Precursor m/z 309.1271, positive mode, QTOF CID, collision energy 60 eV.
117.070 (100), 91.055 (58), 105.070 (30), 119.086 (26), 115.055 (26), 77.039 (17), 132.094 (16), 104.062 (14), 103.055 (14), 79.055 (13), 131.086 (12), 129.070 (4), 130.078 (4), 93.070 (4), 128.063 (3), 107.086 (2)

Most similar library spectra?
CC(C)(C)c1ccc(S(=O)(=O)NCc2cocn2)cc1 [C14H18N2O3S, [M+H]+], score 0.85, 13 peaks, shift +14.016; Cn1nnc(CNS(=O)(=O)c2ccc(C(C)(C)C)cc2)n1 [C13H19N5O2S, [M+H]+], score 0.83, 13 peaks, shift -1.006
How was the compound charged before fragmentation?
[M+H]+
Candidate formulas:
C15H20N2O3S (+1.2 ppm), C16H13FN6 (+4.1 ppm), C10H20F4N2O2S (+5.4 ppm), C7H19ClF2N6O3 (+7.5 ppm), C11H16N8OS (+9.9 ppm); 43 CHNOPSFCl formulas within 10 ppm
Anyone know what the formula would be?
C15H20N2O3S
Please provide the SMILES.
Cc1ccc(C(C)(C)C)cc1S(=O)(=O)Nc1cnoc1C
